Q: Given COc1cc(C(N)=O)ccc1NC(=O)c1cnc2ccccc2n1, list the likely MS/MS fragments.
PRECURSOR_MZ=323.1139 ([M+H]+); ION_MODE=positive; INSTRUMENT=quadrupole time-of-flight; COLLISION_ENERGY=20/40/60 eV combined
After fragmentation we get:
# intense
129.045, 102.034
# moderate
305.104, 323.116, 150.056, 175.050, 262.097, 157.040, 143.061, 306.088, 149.072, 130.041, 280.109
# faint
75.023, 147.056
CCS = 179.8
